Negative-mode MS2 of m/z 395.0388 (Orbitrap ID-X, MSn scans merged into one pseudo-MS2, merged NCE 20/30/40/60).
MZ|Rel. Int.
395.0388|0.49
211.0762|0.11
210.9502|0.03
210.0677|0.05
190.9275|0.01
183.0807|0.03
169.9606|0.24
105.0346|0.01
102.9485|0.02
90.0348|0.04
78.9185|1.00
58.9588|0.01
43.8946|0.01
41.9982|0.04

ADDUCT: [M-H]-
NEUTRAL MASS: 396.0473
FORMULA: C20H17BrN2O2
DIAGNOSTIC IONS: 78.9185 = bromide; 41.9982 = cyanate
SMILES: O=C(NNc1ccccc1Br)C(O)(c1ccccc1)c1ccccc1
